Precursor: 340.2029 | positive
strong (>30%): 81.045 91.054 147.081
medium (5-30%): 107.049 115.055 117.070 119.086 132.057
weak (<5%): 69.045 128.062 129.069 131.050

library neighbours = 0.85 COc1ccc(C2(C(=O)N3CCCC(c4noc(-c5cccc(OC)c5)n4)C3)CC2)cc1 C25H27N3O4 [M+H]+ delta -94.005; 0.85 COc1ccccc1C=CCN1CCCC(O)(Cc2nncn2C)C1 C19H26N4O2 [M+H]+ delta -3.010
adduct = [M+H]+
formula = C20H25N3O2
smiles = c1c(CNC(=O)C2CCc3cccc(OC)c32)cnn1CC1CCC1
instrument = Bruker timsTOF Pro 2
collision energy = 60 eV
ccs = 183.0
